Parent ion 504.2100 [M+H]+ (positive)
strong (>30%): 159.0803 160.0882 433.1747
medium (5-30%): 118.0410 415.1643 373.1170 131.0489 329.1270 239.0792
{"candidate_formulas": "C15H35FN9O3PS2 (+0.3 ppm), C26H28F3N3O4 (-0.9 ppm), C19H25F4N9O3 (+2.1 ppm), C19H35ClFN3O9 (-3.7 ppm); 145 CHNOPSFCl formulas within 5 ppm", "formula": "C26H28F3N3O4", "smiles": "CCCC(Oc1cc(C)c(-n2cc(C(F)(F)F)cn2)c(C)c1)c1ccc(C(=O)NCCC(=O)O)cc1", "name": "glucagon receptor antagonists-4", "instrument": "Orbitrap ID-X", "collision_energy": "30% (normalized)"}
